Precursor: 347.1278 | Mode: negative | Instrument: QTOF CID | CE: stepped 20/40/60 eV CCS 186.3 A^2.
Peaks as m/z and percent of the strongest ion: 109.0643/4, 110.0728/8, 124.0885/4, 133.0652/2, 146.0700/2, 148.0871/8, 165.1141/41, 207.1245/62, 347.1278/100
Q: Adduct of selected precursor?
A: [M-H]-
Q: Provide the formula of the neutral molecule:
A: C17H21ClN4O2
Q: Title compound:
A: 2-[(2-chlorophenyl)methoxy]-N-{3-ethyl-5H,6H,7H,8H-[1,2,4]triazolo[4,3-a]pyridin-6-yl}acetamide
Q: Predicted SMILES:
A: CCc1nnc2n1CC(NC(=O)COCc1ccccc1Cl)CC2
